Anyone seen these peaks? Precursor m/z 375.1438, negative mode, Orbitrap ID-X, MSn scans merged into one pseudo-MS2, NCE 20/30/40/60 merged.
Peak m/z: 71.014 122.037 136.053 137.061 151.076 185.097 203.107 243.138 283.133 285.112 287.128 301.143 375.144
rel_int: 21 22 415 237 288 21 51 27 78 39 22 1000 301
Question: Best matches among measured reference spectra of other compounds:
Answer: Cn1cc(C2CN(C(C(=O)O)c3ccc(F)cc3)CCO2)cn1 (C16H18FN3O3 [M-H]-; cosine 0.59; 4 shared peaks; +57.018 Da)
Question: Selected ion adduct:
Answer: [M-H]-
Question: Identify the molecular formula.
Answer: C20H24O7
Question: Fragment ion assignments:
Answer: 301.143 C18H21O4-, 285.112 C17H17O4-, 283.133 C18H19O3-, 203.107 C13H15O2-, 151.076 C9H11O2-, 137.061 C8H9O2-, 136.053 C8H8O2-
Question: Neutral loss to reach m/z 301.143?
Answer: C2H2O3
Question: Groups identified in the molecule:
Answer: lactone; ketone; alcohol
Question: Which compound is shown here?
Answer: Ailanthone
Question: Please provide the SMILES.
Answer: C1C(=O)OC2CC3C(C)=CC(=O)C(O)C3(C)C3C4(O)OCC23C1C(=C)C4O
Question: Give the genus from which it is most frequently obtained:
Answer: Ailanthus
